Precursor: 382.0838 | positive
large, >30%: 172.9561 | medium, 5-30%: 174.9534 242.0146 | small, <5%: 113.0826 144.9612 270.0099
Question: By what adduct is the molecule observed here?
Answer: [M+H]+
Question: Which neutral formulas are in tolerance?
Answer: C23H7N7 (+0.6 ppm), C16H17Cl2N5O2 (+1.6 ppm), C11H23Cl2FN3O4P (-5.8 ppm); 159 CHNOPSFCl formulas within 10 ppm
Question: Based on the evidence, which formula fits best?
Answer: C16H17Cl2N5O2
Question: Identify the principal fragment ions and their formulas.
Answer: 242.0146 C11H10Cl2NO+; 172.9561 C7H3Cl2O+
Question: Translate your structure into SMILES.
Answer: Cn1cnnc1CNC(=O)C1CCCN1C(=O)c1cc(Cl)ccc1Cl
Question: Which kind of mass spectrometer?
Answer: Bruker timsTOF Pro 2
Question: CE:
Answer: 40 eV
Question: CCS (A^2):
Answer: 185.2
